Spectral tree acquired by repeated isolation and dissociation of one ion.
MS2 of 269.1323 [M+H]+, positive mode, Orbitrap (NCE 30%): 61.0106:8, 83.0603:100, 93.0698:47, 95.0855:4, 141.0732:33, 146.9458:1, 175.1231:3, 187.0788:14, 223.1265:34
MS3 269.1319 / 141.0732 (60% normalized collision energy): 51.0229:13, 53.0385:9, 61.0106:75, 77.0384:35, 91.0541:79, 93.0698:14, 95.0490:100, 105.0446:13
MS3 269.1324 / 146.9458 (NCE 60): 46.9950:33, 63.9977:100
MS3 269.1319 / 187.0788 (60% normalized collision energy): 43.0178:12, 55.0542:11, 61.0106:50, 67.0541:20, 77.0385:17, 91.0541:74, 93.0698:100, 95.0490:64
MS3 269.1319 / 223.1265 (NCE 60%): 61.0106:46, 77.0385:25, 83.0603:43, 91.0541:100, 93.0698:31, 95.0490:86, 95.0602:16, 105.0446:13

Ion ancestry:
C13H21N2O2S+, minus C5H8N2O2 gives C8H13S+
C13H21N2O2S+, minus C4H6N2 gives C9H15O2S+
C13H21N2O2S+, minus CH2O2 gives C12H19N2S+
Q: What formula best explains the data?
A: C13H20N2O2S
Q: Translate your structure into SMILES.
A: CSCC1CCC(C(=O)O)(n2cc(C)cn2)CC1
